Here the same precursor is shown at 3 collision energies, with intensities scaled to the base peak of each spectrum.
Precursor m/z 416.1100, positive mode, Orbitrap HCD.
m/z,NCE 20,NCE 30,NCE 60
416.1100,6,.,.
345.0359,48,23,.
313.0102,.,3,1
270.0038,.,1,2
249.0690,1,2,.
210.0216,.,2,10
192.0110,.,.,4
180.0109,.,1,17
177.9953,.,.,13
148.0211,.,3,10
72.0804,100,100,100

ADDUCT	[M+H]+
FRAGMENTS	345.0359 C16H13N2O3S2+, 180.0109 C8H6NO2S+, 177.9953 C8H4NO2S+, 72.0804 C4H10N+
FORMULA	C20H21N3O3S2
SMILES	COC(=O)c1c(NC(=O)c2nc3ccccc3s2)sc2c1CCN(C(C)C)C2
